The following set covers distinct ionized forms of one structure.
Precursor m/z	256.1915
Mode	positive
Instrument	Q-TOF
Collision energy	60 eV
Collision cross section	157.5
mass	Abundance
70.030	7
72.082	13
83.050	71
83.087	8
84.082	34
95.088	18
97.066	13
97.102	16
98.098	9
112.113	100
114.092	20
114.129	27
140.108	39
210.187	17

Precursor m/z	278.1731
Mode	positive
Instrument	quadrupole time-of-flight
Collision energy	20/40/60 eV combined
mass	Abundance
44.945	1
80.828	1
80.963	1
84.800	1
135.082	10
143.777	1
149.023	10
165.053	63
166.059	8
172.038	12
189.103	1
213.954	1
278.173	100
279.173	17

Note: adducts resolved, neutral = 255.1842 from 256.1915 as [M+H]+; 255.1839 from 278.1731 as [M+Na]+.
FORMULA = C14H25NO3
FRAGMENTS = from the [M+H]+ precursor, 140.108 C8H14NO+; 114.129 C7H16N+; 112.113 C7H14N+; 84.082 C5H10N+; 83.050 C5H7O+
SMILES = CC1CCC(C)N(C(=O)CC(C)(C)CC(=O)O)C1
